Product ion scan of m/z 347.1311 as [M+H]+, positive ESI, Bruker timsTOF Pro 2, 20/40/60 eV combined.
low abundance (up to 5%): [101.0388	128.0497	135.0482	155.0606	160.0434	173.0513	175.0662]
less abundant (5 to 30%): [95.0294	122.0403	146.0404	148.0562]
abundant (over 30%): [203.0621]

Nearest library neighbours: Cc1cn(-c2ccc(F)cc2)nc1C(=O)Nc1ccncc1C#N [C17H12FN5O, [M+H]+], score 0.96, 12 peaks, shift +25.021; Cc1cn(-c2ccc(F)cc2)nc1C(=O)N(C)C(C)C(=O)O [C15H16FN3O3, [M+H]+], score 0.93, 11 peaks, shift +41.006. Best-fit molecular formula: C20H15FN4O. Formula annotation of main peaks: 203.0621 C11H8FN2O+, 146.0404 C9H5FN+, 95.0294 C6H4F+. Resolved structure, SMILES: C1Cc2ccc(C#N)cc2N1C(=O)c1nn(-c2ccc(F)cc2)cc1C. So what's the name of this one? 1-[1-(4-fluorophenyl)-4-methyl-1H-pyrazole-3-carbonyl]-2,3-dihydro-1H-indole-6-carbonitrile.
